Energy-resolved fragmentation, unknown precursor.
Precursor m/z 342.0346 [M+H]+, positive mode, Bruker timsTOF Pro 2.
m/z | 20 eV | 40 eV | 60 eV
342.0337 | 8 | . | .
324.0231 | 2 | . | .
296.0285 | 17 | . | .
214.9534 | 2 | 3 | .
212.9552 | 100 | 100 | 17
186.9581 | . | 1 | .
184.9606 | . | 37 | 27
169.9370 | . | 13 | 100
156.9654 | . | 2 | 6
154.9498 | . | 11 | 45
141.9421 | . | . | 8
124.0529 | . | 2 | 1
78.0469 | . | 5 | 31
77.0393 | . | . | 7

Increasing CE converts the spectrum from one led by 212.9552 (C8H6BrO2+) to one led by 169.9370 (C6H3BrO+).
- Interpreted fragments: 296.0285 C13H15BrNO2+; 212.9552 C8H6BrO2+; 184.9606 C7H6BrO+; 169.9370 C6H3BrO+; 154.9498 C6H4Br+; 78.0469 C6H6+
- Neutral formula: C14H16BrNO4
- Report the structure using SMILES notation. COc1ccc(Br)c(C(=O)N2CCCCC2C(=O)O)c1
